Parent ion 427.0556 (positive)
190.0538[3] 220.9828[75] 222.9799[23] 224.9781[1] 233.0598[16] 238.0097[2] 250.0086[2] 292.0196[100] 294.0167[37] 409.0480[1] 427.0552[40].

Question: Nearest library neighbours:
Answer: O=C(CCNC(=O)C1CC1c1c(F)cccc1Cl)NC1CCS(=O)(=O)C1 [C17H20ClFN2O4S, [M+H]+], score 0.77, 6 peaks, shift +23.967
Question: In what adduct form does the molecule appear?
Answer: [M+H]+
Question: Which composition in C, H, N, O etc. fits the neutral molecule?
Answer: C18H19ClN2O4S2
Question: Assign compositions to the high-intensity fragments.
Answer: 292.0196 C14H11ClNO2S+, 220.9828 C11H6ClOS+
Question: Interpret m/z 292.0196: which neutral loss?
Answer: C4H9NO2S
Question: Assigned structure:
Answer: O=C(CCNC(=O)c1ccc(-c2ccc(Cl)cc2)s1)NC1CCS(=O)(=O)C1
Question: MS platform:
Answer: Bruker timsTOF Pro 2
Question: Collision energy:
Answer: 20 eV
Question: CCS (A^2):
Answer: 210.8
